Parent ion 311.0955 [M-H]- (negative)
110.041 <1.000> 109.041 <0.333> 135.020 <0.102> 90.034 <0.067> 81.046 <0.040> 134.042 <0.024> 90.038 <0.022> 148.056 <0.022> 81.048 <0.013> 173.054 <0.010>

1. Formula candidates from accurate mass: C16H13FN4O2 (+1.7 ppm), C14H18FN2O3P (-3.6 ppm), C8H17F5N4OS (-5.0 ppm), C13H17FN4O2S (-9.1 ppm); 50 CHNOPSFCl formulas within 10 ppm
2. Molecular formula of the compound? C16H13FN4O2
3. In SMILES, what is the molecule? Cc1c(C(=O)Nc2cccnc2O)cnn1-c1ccc(F)cc1
4. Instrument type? Bruker timsTOF Pro 2
5. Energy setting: 60 eV
6. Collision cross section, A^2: 175.3
